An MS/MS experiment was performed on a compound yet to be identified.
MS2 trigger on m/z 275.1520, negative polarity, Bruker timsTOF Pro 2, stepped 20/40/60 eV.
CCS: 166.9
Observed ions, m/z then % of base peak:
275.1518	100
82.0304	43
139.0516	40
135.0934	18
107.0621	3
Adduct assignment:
[M-H]-
Precursor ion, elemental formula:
C14H19N4O2-
Interpret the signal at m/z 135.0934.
C8H11N2-
Which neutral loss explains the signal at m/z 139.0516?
C8H12N2
Suggest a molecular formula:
C14H20N4O2
How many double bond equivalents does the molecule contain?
7
Functional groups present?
amide; lactam; pyrimidine
Molecule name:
4,6-diethyl-N-[(5-oxopyrrolidin-3-yl)methyl]pyrimidine-5-carboxamide
Molecular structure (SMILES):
CCc1ncnc(CC)c1C(=O)NCC1CNC(=O)C1
